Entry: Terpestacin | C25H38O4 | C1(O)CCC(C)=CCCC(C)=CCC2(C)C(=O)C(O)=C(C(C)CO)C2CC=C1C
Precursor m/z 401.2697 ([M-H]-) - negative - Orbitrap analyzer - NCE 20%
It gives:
353.246 ... 10 C24H33O2-
371.257 ... 100 C24H35O3-
401.268 ... 20 C25H37O4-
